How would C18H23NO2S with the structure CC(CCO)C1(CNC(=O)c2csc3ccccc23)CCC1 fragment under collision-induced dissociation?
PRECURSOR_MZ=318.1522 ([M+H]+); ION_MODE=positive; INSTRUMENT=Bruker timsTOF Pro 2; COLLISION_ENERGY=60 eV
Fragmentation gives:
mz,intensity
67.0549,3
77.0386,4
79.0547,13
81.0703,17
89.0389,83
91.0546,24
93.0711,2
95.0864,4
133.0115,100
135.0279,21
161.0064,96
CCS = 173.2
